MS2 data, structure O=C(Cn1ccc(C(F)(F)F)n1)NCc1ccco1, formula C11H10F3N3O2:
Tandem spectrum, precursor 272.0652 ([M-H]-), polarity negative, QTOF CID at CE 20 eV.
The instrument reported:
s (> 30 %): 129.027 [C5H3F2N2-] 272.065 [C11H9F3N3O2-] | m (5–30 %): 135.018 [C4H2F3N2-] 149.033 [C5H4F3N2-]
CCS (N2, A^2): 168.2
